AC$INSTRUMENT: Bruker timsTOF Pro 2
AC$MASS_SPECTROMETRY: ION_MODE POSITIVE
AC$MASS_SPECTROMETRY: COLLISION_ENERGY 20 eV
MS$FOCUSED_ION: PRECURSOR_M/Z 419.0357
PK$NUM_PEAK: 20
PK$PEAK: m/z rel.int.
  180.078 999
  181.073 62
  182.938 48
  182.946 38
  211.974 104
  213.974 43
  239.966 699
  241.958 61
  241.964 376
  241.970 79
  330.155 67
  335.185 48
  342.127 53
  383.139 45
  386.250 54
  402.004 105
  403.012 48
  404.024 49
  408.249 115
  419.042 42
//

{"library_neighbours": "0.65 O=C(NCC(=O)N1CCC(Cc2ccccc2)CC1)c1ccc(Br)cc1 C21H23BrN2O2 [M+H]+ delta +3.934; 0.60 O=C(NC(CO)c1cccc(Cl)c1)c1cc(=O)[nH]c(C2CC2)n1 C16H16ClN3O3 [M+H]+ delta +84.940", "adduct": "[M+H]+", "formula": "C17H15BrN4O4", "precursor_ion": "C17H16BrN4O4+", "fragments": "404.024 C17H15BrN3O4+; 239.966 C9H7BrNO2+; 180.078 C8H10N3O2+", "smiles": "NC(=O)c1cc(NC(=O)CNC(=O)c2cccc(Br)c2)cc(C(N)=O)c1"}
